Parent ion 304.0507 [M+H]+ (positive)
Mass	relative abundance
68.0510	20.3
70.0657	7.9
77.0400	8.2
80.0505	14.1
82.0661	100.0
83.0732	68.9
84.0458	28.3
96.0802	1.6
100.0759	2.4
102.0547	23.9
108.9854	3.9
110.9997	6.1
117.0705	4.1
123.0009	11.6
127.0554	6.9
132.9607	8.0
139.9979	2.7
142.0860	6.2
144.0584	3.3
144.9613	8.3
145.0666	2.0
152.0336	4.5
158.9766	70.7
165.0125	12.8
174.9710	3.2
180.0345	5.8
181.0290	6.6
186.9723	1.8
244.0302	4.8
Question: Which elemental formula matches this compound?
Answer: C13H15Cl2NO3
Question: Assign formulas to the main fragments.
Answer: 158.9766 C7H5Cl2+, 102.0547 C4H8NO2+, 84.0458 C4H6NO+, 83.0732 C5H9N+, 82.0661 C5H8N+
Question: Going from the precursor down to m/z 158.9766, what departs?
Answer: C6H11NO3
Question: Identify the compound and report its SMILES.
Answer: O=C(O)CCN1CCC(Oc2ccc(Cl)c(Cl)c2)C1
Question: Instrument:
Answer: Bruker timsTOF Pro 2
Question: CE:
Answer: 60 eV
Question: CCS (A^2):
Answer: 170.9
